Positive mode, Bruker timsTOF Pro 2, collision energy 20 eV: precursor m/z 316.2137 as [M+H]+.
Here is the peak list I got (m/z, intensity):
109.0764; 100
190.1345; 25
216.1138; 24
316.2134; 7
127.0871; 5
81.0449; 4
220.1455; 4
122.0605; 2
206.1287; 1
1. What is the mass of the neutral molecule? 315.2059
2. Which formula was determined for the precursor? C17H26N5O+
3. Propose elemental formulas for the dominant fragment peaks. 216.1138 C12H14N3O+; 190.1345 C11H16N3+; 109.0764 C6H9N2+
4. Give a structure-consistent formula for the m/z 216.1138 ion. C12H14N3O+
5. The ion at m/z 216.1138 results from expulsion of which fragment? C5H12N2
6. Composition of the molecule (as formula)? C17H25N5O
7. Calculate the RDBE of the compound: 8
8. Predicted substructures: amide, tertiary amine, pyrazole
9. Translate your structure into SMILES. CCn1cc(CN2CCCN(C(=O)c3cccn3C)CC2)cn1
